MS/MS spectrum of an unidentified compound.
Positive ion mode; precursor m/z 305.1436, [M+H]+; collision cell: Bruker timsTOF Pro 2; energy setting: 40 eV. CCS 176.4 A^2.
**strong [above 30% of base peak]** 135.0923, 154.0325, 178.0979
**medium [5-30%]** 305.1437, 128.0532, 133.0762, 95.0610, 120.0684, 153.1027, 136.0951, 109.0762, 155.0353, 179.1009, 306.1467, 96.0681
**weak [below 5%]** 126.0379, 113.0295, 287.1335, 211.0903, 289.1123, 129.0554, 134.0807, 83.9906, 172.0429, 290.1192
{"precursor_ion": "C15H21N4OS+", "fragments": "178.0979 C9H12N3O+; 154.0325 C7H8NOS+; 135.0923 C8H11N2+; 133.0762 C8H9N2+; 128.0532 C6H10NS+; 120.0684 C7H8N2+; 109.0762 C6H9N2+; 95.0610 C5H7N2+", "formula": "C15H20N4OS", "rdbe": "8", "smiles": "Cc1cn2c(n1)CCC(NC(=O)c1csc(C(C)C)n1)C2"}
